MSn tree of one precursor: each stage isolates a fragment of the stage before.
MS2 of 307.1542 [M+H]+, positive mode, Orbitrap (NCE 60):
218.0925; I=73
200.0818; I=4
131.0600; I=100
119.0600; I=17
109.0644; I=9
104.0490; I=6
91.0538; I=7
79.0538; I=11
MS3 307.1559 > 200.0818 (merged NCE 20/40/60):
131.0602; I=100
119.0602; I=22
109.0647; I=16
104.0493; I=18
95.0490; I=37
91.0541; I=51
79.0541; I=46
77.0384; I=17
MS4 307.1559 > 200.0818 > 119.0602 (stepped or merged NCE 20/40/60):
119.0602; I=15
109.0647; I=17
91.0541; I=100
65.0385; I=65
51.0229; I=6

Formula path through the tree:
C18H19N4O+ -(C7H9N)-> C11H10N3O+
Q: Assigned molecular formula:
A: C18H18N4O
Q: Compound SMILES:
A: Cc1ccc(-n2nc(C(=O)N(C)c3ccccc3)nc2C)cc1
